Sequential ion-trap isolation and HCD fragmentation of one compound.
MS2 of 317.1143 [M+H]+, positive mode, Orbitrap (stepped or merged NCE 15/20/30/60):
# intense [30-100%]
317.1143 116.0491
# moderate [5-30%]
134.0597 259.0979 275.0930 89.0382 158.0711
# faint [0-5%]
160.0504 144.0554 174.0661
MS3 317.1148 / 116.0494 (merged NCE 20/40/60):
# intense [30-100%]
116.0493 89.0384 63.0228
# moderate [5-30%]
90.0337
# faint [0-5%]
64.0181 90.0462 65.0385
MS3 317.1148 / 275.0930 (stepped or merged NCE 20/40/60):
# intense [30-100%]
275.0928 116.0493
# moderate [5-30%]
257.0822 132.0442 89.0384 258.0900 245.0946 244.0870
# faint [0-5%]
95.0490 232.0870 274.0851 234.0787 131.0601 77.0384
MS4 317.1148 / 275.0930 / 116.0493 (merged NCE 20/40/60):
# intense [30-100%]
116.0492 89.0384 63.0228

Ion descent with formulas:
C17H13N6O+, minus C9H7N5O gives C8H6N+
C17H13N6O+, minus CH2N2 gives C16H11N4O+, minus C8H5N3O gives C8H6N+
Formula: C17H12N6O. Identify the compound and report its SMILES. N#Cc1ccccc1Cn1c(-c2nonc2N)nc2ccccc21. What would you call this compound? 2-[2-(4-Amino-furazan-3-yl)-benzoimidazol-1-ylmethyl]-benzonitrile.
